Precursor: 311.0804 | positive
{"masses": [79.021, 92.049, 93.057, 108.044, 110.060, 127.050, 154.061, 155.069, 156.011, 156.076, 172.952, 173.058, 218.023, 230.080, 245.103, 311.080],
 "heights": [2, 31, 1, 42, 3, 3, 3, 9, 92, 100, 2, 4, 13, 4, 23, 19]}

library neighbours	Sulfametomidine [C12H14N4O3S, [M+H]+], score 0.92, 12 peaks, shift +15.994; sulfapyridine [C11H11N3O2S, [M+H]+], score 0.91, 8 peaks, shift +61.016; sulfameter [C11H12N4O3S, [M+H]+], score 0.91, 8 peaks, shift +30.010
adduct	[M+H]+
candidate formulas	C12H14N4O4S (-1.5 ppm), C12H20ClO5P (-1.8 ppm), C12H20ClFN2S2 (-3.0 ppm), C8H17ClF2N2O6 (-3.9 ppm), C11H17F2N2O2PS (+4.8 ppm); 33 CHNOPSFCl formulas within 5 ppm
formula	C12H14N4O4S
fragments	218.023 C6H8N3O4S+; 156.076 C6H10N3O2+; 156.011 C6H6NO2S+; 155.069 C6H9N3O2+; 92.049 C6H6N+
rdbe	8
class	Benzenesulfonamides
smiles	COc1cc(NS(=O)(=O)c2ccc(N)cc2)nc(OC)n1
name	sulfadimethoxine
instrument	Orbitrap ID-X
collision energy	30% (normalized)
